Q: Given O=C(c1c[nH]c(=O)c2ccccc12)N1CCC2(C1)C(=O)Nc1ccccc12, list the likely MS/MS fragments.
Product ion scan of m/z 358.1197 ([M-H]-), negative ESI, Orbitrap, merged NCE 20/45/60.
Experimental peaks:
41.998:3[CNO-] 132.045:3[C8H6NO-] 144.045:36[C9H6NO-] 158.061:20[C10H8NO-] 172.064:3[C10H8N2O-] 187.087:100[C11H11N2O-] 199.051:3[C11H7N2O2-] 358.119:89[C21H16N3O3-]
